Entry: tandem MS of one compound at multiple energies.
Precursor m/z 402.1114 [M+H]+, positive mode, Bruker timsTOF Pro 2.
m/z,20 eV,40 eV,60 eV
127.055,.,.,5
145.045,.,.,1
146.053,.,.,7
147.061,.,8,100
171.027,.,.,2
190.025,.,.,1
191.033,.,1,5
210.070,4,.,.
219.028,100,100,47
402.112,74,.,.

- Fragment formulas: 219.028 C12H8FOS+
- What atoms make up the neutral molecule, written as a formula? C20H20FN3OS2
- Can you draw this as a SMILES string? Cc1csc(N2CCN(C(=O)c3cc(C)c(-c4ccc(F)cc4)s3)CC2)n1
